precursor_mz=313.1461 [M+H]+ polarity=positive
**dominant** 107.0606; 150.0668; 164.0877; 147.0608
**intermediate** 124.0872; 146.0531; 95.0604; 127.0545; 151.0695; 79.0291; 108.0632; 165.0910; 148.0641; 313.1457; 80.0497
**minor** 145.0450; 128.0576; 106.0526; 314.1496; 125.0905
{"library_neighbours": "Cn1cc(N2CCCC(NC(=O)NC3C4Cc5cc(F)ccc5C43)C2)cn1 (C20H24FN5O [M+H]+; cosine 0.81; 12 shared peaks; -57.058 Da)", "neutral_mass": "312.1386", "formula": "C17H17FN4O", "fragments": "164.0877 C10H11FN+; 150.0668 C7H8N3O+; 147.0608 C10H8F+; 124.0872 C6H10N3+; 107.0606 C6H7N2+", "smiles": "O=C(NCCc1cnccn1)NC1C2Cc3cc(F)ccc3C21", "instrument": "Bruker timsTOF Pro 2", "collision_energy": "stepped 20/40/60 eV", "ccs": "176.8"}
